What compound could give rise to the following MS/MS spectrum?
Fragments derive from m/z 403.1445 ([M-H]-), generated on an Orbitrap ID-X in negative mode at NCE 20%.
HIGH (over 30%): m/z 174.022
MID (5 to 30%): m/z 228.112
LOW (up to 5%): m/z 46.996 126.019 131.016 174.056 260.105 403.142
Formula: C19H24N4O4S
Smiles: CSCCC(NC(=O)N1CCN(C(=O)c2c[nH]c3ccccc23)CC1)C(=O)O
